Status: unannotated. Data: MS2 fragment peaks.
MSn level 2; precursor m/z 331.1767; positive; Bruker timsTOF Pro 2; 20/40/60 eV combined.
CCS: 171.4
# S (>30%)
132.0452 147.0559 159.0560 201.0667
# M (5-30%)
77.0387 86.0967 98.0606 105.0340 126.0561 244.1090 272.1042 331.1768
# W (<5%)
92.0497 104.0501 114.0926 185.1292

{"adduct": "[M+H]+", "formula": "C17H22N4O3", "groups": "amide, benzene ring", "name": "2-[3-(4-oxo-1,4-dihydrocinnolin-1-yl)propanamido]-N-propylpropanamide", "smiles": "CCCNC(=O)C(C)NC(=O)CCn1ncc(=O)c2ccccc21"}
